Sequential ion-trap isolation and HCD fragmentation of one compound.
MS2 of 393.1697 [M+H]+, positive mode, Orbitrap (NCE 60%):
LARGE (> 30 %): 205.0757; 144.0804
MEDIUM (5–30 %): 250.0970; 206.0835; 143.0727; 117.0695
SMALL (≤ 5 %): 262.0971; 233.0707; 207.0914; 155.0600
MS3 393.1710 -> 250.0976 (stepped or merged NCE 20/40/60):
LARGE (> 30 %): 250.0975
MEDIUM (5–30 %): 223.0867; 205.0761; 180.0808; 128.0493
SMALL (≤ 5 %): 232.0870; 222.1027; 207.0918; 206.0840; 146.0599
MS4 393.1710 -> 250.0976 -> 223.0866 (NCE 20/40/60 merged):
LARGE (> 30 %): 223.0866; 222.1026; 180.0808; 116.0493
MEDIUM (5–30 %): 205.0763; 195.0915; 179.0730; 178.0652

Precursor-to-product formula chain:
C25H21N4O+ -(C10H9N)-> C15H12N3O+ -(CHN)-> C14H11N2O+
{"formula": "C25H20N4O", "smiles": "O=C(NCCc1c[nH]c2ccccc12)c1cc(-c2cccnc2)nc2ccccc12"}
